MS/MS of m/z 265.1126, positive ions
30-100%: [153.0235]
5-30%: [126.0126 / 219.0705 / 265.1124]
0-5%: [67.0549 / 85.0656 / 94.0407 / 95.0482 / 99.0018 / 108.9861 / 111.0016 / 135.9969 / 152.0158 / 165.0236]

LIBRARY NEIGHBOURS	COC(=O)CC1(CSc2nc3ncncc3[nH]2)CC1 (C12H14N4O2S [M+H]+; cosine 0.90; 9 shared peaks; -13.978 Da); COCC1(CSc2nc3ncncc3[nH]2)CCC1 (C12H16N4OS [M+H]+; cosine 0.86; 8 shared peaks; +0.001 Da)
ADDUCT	[M+H]+
FORMULA	C12H16N4OS
RDBE	7
GROUPS	thioether, imidazole, pyrimidine
SMILES	CCOC1CC(CSc2nc3ncncc3[nH]2)C1
INSTRUMENT	Bruker timsTOF Pro 2
COLLISION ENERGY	stepped 20/40/60 eV
CCS	161.2
